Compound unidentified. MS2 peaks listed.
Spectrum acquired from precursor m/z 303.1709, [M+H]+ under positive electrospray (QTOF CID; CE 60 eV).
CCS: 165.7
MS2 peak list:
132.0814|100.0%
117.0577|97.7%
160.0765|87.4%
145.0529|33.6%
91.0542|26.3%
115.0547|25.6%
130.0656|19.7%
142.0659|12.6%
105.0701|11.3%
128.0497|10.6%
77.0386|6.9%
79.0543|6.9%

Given [M+H]+, one obtains M = 303.1709 - 1.0073 = 302.1636 Da.
Entry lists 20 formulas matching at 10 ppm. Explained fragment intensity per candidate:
C17H22N2O3 +1.9 ppm, 100%
C11H23N6O2P +5.3 ppm, 64%
C15H19FN6 -6.3 ppm, 72%
C10H19FN8O2 +7.0 ppm, 64%
Alternative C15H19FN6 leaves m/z 160.0765 unexplained; C17H22N2O3 annotates it as C10H10NO+.
The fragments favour C17H22N2O3 (+1.9 ppm; RDBE 8).
Given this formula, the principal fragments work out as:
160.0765 C10H10NO+, loss of C7H13NO2
145.0529 C9H7NO+, loss of C8H16NO2
142.0659 C10H8N+, loss of C7H15NO3
132.0814 C9H10N+, loss of C8H13NO3
130.0656 C9H8N+, loss of C8H15NO3
117.0577 C8H7N+, loss of C9H16NO3
115.0547 C9H7+, loss of C8H16N2O3
105.0701 C8H9+, loss of C9H14N2O3
91.0542 C7H7+, loss of C10H16N2O3; benzyl/tropylium
Which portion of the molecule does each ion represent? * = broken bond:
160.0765 *C1CC(=O)N(C)c2ccccc21
145.0529 *C1CC(=O)N(*)c2ccccc21
Output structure CC(NC(=O)C1CC(=O)N(C)c2ccccc21)C1CCCO1, formula C17H22N2O3.
